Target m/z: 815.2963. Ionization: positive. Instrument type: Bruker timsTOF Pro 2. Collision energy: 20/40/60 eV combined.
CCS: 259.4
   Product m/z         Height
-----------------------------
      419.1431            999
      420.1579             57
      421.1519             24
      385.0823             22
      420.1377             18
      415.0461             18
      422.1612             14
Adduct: [2M+Na]+
Formula: C17H19F3N6O2
